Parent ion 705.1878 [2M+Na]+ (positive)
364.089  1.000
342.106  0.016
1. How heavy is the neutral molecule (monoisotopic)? 341.0987
2. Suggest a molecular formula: C15H14F3N3O3
3. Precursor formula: C30H28F6N6NaO6+
4. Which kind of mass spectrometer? Bruker timsTOF Pro 2
5. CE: 20 eV
6. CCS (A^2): 242.1
